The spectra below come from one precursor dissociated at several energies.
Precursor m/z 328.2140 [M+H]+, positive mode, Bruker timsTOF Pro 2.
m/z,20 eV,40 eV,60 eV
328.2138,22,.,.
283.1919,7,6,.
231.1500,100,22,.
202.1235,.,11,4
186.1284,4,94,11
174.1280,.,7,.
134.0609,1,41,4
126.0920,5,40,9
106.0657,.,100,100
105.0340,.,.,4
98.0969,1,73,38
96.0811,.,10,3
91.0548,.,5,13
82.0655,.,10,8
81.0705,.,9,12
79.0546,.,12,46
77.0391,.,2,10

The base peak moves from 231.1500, C14H19N2O+, at the lowest energy to 106.0657, C7H8N+, at the highest.
Q: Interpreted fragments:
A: 231.1500 C14H19N2O+; 202.1235 C13H16NO+; 186.1284 C13H16N+; 134.0609 C8H8NO+; 126.0920 C7H12NO+; 106.0657 C7H8N+; 98.0969 C6H12N+; 91.0548 C7H7+
Q: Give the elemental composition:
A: C18H25N5O
Q: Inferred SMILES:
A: Cc1nc(C)n(CC2CCCCN2C(C(N)=O)c2ccccc2)n1
